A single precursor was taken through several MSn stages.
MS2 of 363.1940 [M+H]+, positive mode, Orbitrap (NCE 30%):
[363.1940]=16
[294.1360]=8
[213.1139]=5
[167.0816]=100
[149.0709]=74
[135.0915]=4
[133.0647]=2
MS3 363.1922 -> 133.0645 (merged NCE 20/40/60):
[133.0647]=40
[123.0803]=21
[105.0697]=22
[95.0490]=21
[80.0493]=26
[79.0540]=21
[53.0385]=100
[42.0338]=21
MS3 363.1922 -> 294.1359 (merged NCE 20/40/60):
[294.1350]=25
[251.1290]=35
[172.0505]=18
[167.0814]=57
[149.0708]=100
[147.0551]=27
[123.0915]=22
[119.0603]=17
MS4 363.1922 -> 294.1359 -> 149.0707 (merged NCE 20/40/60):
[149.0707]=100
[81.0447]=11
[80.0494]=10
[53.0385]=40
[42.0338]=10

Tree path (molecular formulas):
C20H23N6O+ -(C4H7N)-> C16H16N5O+ -(C8H7N3)-> C8H9N2O+
Based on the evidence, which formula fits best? C20H22N6O
Connectivity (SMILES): Cn1nc(C(=O)Nc2nc3ccccc3nc2N2CCCC2)cc1C1CC1
